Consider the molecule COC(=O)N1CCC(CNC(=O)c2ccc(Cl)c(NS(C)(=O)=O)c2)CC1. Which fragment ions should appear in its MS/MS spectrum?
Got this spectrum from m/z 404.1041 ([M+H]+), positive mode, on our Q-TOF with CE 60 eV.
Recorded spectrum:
90.0336  8 (C6H4N+)
125.0029  30
142.0056  17
152.9981  100
231.9832  45 (C8H7ClNO3S+)
CCS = 191.3
